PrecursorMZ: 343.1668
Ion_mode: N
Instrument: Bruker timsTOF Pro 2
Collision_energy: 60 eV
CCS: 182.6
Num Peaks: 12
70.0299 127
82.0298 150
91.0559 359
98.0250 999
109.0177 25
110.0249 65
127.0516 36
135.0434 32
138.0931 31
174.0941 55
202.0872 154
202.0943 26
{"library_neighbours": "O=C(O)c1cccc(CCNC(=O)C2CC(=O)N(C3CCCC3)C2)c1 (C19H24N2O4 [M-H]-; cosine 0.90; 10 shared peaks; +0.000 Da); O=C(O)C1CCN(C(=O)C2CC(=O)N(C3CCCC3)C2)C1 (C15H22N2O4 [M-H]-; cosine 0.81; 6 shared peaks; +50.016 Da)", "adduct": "[M-H]-", "candidate_formulas": "C19H24N2O4 (+1.4 ppm), C20H20N6 (-2.5 ppm), C15H28F3O3P (+3.7 ppm); 52 CHNOPSFCl formulas within 10 ppm", "formula": "C19H24N2O4", "fragments": "202.0872 C12H12NO2-; 98.0250 C4H4NO2-; 91.0559 C7H7-; 82.0298 C4H4NO-; 70.0299 C3H4NO-", "rdbe": "9", "smiles": "O=C(O)c1ccc(CCNC(=O)C2CC(=O)N(C3CCCC3)C2)cc1"}
